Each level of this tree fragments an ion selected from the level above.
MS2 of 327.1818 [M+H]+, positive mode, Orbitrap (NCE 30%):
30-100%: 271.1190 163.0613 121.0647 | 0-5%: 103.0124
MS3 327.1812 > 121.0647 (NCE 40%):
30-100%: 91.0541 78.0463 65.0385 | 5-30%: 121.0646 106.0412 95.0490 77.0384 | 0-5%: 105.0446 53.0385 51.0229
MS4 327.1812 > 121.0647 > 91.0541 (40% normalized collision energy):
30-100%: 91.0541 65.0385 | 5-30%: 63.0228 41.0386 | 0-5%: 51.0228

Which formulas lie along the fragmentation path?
C18H23N4O2+ -(C10H14N4O)-> C8H9O+ -(CH2O)-> C7H7+
{"formula": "C18H22N4O2", "smiles": "COc1cccc(Cn2nc(C)c3cnn(C(C)(C)C)c3c2=O)c1"}
